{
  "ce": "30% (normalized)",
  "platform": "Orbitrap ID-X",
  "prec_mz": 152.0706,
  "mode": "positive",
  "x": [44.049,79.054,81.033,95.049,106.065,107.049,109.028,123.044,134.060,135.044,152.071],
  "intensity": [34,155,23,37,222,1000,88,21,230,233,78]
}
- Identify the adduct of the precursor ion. [M+H-H2O]+
- Neutral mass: 169.0739
- Precursor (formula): C8H10NO2+
- Note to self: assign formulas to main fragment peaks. 135.044 C8H7O2+; 134.060 C8H8NO+; 109.028 C6H5O2+; 107.049 C7H7O+; 106.065 C7H8N+; 95.049 C6H7O+; 79.054 C6H7+; 44.049 C2H6N+
- Can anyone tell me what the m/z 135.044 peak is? C8H7O2+
- Which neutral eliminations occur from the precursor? H3N (ammonia) to 135.044, H2O (water) to 134.060
- Deduce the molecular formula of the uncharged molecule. C8H11NO3
- Determine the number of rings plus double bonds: 4
- What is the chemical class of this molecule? Benzenediols
- Pathway, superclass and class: Alkaloids; Tyrosine alkaloids; Phenylethylamines
- What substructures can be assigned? phenol, alcohol, primary amine, benzene ring
- Best-matching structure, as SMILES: NCC(O)c1ccc(O)c(O)c1
- What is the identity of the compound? norepinephrine
